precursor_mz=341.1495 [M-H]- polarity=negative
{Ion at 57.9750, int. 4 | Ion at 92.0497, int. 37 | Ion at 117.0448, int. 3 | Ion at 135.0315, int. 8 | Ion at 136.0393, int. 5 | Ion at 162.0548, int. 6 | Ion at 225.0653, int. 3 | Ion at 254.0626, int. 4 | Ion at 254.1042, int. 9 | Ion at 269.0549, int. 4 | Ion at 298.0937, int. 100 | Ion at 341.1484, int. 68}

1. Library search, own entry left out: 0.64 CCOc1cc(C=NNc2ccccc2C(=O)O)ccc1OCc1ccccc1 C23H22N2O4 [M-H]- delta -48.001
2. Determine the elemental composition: C19H22N2O4
3. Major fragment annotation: 298.0937 C16H14N2O4-, 269.0549 C14H9N2O4-, 254.1042 C15H14N2O2-, 162.0548 C9H8NO2-, 136.0393 C7H6NO2-, 135.0315 C7H5NO2-, 92.0497 C6H6N-
4. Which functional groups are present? carboxylic acid; aniline nitrogen; benzene ring
5. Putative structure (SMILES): CCOc1cc(C=NNc2ccccc2C(=O)O)ccc1OC(C)C
6. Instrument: Orbitrap ID-X
7. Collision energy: 20% (normalized)
